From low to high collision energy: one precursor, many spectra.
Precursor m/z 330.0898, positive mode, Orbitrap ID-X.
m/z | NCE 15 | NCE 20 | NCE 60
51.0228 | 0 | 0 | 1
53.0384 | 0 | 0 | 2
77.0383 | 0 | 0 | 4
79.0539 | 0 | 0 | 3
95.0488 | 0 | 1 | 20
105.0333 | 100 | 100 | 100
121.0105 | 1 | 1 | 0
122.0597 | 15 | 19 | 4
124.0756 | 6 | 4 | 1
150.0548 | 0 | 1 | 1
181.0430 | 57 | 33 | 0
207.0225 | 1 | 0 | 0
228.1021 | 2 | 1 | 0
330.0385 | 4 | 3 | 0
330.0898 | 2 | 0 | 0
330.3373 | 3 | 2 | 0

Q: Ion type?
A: [M+H]+
Q: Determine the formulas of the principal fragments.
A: 181.0430 C8H9N2OS+, 122.0597 C7H8NO+, 105.0333 C7H5O+, 95.0488 C6H7O+
Q: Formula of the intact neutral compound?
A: C16H15N3O3S
Q: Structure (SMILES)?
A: COc1cccc(NC(=O)NC(=S)NC(=O)c2ccccc2)c1
